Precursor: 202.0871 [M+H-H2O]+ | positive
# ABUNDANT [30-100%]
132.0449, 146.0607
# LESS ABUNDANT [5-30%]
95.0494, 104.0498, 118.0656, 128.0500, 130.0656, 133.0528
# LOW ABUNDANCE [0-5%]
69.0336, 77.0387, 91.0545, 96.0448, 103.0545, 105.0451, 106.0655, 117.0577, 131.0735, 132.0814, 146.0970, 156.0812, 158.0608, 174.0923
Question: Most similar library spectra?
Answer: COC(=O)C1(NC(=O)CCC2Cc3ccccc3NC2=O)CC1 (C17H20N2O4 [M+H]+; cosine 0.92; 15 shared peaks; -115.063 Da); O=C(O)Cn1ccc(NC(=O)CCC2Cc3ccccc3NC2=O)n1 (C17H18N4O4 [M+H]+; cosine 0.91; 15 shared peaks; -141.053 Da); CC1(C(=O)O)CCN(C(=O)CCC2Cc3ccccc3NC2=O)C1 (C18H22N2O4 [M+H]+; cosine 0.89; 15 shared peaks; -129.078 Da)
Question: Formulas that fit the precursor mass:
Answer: C9H14FNO4 (-1.4 ppm), C12H13NO3 (+3.9 ppm), C10H15F2NS (+4.8 ppm)
Question: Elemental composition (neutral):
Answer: C12H13NO3
Question: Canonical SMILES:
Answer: c12ccccc1CC(CCC(=O)O)C(=O)N2
Question: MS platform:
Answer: Orbitrap ID-X
Question: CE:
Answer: NCE 60
